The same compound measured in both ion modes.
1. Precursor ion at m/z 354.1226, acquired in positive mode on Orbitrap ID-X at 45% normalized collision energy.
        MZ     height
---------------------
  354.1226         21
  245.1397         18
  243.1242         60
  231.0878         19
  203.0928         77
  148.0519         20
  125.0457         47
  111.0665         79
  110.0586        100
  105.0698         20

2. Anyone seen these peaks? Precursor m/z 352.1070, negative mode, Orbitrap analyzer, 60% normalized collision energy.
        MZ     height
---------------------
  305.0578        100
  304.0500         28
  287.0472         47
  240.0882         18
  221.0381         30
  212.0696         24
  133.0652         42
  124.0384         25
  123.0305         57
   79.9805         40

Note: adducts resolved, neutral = 353.1153 from 354.1226 as [M+H]+, 353.1143 from 352.1070 as [M-H]-.
{"formula": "C14H19N5O4S", "fragments": "from the [M+H]+ precursor, 243.1242 C13H15N4O+, 203.0928 C10H11N4O+, 125.0457 C4H5N4O+, 111.0665 C4H7N4+, 110.0586 C4H6N4+", "smiles": "COc1cc(C(C)C)c(Oc2cnc(N)nc2N)cc1S(N)(=O)=O", "name": "Gefapixant"}
